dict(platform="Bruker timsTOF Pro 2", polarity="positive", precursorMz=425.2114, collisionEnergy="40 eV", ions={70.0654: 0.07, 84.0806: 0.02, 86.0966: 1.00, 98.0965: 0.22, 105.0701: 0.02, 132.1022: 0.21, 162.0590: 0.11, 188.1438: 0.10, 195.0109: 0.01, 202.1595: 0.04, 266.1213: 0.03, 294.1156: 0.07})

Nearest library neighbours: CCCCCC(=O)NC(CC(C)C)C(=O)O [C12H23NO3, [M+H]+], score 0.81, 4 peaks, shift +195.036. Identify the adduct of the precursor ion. [M+H]+. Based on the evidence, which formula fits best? C21H32N2O5S. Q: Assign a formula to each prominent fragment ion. 132.1022 C6H14NO2+, 98.0965 C6H12N+, 86.0966 C5H12N+. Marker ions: 86.0966 = leucine/isoleucine immonium. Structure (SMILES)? CC(C)CC(NC(=O)CCc1ccc(S(=O)(=O)N2CCCCCC2)cc1)C(=O)O.
